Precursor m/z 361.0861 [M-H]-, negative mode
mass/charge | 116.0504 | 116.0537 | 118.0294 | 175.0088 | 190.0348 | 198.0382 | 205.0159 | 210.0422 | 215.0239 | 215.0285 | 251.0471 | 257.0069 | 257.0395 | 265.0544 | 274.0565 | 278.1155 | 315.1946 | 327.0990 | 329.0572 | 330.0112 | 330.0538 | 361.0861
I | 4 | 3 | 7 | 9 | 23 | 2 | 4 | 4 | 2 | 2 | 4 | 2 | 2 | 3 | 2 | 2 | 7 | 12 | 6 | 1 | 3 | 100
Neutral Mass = 362.0936
Formula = C17H18N2O5S
Neutral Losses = CH4O (methanol) to 329.0572
Groups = carboxylic acid; amide; methoxy; benzene ring; morpholine; thiazole
Smiles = COc1ccccc1-c1nc(C(=O)N2CCOC(CC(=O)O)C2)cs1
Instrument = Bruker timsTOF Pro 2
Collision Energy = stepped 20/40/60 eV
Ccs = 192.2
